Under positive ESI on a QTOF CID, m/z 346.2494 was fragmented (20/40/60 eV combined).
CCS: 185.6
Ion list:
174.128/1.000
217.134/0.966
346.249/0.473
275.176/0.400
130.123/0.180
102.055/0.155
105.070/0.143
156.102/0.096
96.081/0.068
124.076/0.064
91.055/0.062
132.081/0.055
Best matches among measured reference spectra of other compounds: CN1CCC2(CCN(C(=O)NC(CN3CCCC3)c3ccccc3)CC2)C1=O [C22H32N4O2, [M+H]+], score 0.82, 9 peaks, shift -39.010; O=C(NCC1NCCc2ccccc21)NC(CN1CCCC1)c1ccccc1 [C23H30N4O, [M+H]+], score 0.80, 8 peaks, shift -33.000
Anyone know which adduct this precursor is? [M+H]+
Elemental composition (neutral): C20H31N3O2
Parent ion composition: C20H32N3O2+
Which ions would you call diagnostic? 91.055 = benzyl/tropylium
In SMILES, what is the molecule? N(C(=O)N1CCCC(COC)C1)C(CN1CCCC1)c1ccccc1
